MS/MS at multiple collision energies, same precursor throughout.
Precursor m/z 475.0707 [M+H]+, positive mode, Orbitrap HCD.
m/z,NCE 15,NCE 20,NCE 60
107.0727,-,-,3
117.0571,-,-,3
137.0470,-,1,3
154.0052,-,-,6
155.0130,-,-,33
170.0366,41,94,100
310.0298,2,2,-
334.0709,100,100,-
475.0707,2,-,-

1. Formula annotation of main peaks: 170.0366 C8H9ClNO+
2. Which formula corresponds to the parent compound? C22H19ClN2O6S
3. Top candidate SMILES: COc1ccc(Cl)cc1N(CC(=O)Nc1ccc2c(c1)OCO2)S(=O)(=O)c1ccccc1
